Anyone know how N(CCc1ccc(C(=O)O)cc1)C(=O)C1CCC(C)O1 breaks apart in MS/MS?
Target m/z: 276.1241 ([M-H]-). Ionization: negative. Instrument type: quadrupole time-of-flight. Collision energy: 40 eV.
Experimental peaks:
> 30 %	83.0503 91.0553 110.0615 176.0720
5–30 %	72.0095 81.0347 128.0706 148.0755
≤ 5 %	119.0509
Collision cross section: 169.7
